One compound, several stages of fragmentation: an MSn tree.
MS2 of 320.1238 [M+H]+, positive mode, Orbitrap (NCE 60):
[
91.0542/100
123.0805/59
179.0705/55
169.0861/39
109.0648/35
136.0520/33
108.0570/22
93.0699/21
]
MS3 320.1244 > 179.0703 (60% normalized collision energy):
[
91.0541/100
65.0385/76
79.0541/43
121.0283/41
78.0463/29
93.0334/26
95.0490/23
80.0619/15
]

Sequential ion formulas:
C15H18N3O5+ -(C5H7N3O2)-> C10H11O3+
{"formula": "C15H17N3O5", "name": "2-[4-(3,5-dimethoxy-4-methylbenzamido)-1H-pyrazol-1-yl]acetic acid", "smiles": "c1(NC(=O)c2cc(OC)c(C)c(OC)c2)cnn(CC(=O)O)c1"}
